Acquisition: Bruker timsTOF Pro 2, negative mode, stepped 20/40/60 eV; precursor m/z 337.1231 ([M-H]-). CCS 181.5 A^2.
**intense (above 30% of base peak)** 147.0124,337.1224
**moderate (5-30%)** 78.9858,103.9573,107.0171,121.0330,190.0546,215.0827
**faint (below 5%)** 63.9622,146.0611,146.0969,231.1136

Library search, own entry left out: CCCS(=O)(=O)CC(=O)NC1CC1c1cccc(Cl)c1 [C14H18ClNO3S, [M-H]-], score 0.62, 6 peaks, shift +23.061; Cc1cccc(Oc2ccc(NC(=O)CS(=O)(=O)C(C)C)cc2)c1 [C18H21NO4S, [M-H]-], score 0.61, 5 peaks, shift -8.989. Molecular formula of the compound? C16H22N2O4S. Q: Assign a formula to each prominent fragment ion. 215.0827 C12H11N2O2-, 147.0124 C5H7O3S-, 107.0171 C3H7O2S-. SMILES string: CC(C)S(=O)(=O)CC(=O)N1CCNC(=O)CC1c1ccccc1.
